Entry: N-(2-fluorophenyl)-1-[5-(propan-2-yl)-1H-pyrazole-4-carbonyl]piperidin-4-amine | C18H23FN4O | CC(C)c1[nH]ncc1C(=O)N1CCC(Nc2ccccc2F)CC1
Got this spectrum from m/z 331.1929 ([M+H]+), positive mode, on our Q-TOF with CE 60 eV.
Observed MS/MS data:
Ion m/z | 81.046 | 92.050 | 109.040 | 109.076 | 119.061 | 121.040 | 122.047 | 137.072
Intensity | 272 | 256 | 354 | 246 | 255 | 321 | 328 | 999
annotation | - | C6H6N+ | - | C6H9N2+ | - | C6H5N2O+ | C6H6N2O+ | C7H9N2O+
Ion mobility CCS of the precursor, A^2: 266.5
